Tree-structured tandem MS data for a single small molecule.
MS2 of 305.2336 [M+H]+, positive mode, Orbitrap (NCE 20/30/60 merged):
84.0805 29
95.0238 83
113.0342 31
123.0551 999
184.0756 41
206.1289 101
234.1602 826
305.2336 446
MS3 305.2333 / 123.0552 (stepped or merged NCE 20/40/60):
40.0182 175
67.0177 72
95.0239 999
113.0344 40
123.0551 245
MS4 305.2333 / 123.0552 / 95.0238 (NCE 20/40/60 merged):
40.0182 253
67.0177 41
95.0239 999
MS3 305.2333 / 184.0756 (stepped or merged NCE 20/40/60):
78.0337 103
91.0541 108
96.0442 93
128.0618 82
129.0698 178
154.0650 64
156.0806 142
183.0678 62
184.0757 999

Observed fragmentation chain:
C17H29N4O+, minus C11H22N2 gives C6H7N2O+, minus C2H4 gives C4H3N2O+
1. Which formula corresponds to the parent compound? C17H28N4O
2. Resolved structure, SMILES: C(CN1CCCC1)C1CCCCN1C(=O)c1ccnn1CC
3. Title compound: 1-(1-ETHYL-1H-PYRAZOLE-5-CARBONYL)-2-[2-(PYRROLIDIN-1-YL)ETHYL]PIPERIDINE
